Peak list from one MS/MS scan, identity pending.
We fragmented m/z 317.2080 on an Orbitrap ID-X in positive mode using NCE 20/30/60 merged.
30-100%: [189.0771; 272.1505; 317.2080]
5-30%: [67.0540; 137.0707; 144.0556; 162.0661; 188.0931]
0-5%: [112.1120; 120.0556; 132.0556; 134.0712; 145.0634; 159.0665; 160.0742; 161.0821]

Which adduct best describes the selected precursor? [M+H]+. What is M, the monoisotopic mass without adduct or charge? 316.2012. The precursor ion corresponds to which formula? C16H25N6O+. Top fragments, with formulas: 272.1505 C14H18N5O+; 189.0771 C9H9N4O+; 188.0931 C9H10N5+; 137.0707 C7H9N2O+; 67.0540 C5H7+. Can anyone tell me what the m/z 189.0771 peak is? C9H9N4O+. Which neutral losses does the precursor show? C2H7N (dimethylamine or ethylamine) to 272.1505. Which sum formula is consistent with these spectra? C16H24N6O. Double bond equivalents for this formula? 8. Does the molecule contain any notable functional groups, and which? amide; tertiary amine; pyrazole. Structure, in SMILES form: n1cccn1-c1c(C(=O)NC2CCCC2N(C)C)c(C)nn1C.
